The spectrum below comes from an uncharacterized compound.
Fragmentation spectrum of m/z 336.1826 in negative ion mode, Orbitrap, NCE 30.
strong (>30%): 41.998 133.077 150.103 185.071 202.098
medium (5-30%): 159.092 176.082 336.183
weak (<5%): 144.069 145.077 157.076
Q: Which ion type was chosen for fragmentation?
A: [M-H]-
Q: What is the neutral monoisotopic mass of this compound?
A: 337.1903
Q: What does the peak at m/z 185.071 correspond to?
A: C11H9N2O-
Q: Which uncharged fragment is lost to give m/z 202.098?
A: C8H10N2
Q: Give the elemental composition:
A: C19H23N5O
Q: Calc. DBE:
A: 11
Q: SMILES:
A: c1(CC)nc2ccccc2n1CC(=O)N1CCCCC1c1ncc[nH]1
